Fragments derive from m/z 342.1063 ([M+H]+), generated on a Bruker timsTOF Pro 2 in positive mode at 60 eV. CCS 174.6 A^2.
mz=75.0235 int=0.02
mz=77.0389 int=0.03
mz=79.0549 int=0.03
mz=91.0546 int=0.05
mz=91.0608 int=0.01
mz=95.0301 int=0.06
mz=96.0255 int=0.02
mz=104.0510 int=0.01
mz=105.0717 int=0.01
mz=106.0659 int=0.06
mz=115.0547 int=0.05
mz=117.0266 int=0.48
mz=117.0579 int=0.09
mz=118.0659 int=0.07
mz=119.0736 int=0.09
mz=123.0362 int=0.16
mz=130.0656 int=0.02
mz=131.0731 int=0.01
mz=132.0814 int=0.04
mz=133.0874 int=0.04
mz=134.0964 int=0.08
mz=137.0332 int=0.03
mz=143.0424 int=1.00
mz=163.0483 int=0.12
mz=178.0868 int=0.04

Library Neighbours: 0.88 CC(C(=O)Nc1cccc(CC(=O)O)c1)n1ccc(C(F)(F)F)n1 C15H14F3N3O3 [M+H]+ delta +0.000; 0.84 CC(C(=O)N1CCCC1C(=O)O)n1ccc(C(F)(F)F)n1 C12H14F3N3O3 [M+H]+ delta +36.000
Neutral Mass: 341.0987
Formula: C15H14F3N3O3
Smiles: Cc1ccc(NC(=O)C(C)n2ccc(C(F)(F)F)n2)cc1C(=O)O
Name: 2-methyl-5-{2-[3-(trifluoromethyl)-1H-pyrazol-1-yl]propanamido}benzoic acid
